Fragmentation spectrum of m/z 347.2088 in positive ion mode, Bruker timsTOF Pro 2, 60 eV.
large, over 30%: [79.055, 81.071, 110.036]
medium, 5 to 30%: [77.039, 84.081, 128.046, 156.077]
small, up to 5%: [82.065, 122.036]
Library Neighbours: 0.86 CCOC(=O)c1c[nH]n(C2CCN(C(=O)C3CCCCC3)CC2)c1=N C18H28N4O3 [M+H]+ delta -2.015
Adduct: [M+H]+
Formula: C18H26N4O3
Precursor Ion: C18H27N4O3+
Groups: ester, amide, piperidine, pyrazole
Name: ethyl 2-[1-(cyclohex-3-ene-1-carbonyl)piperidin-4-yl]-3-imino-2,3-dihydro-1H-pyrazole-4-carboxylate
Smiles: C1CC(n2[nH]cc(C(=O)OCC)c2=N)CCN1C(=O)C1CC=CCC1
